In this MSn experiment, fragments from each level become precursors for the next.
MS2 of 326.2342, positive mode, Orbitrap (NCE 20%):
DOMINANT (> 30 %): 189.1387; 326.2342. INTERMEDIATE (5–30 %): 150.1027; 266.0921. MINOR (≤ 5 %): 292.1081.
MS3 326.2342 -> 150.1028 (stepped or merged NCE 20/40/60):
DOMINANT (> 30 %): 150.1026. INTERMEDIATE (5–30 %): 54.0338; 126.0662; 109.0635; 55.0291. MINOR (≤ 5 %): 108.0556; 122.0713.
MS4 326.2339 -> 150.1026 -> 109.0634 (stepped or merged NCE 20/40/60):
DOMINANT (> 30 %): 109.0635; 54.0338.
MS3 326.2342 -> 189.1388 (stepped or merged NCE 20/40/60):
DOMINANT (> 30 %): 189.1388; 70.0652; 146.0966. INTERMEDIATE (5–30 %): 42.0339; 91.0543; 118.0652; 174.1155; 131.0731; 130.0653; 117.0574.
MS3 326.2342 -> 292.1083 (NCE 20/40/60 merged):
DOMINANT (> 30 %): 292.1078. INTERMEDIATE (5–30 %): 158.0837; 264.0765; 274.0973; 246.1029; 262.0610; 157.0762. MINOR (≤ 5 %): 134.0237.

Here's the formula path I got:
C19H28N5+ -(C11H16N2)-> C8H12N3+ -(C3H5)-> C5H7N3+
C19H28N5+ -(C7H11N3)-> C12H17N2+
adduct: [M+H]+
formula: C19H27N5
class: Piperazines
smiles: Cc1ccccc1N1CCN(CCc2nnc3n2CCCC3)CC1
name: Dapiprazole
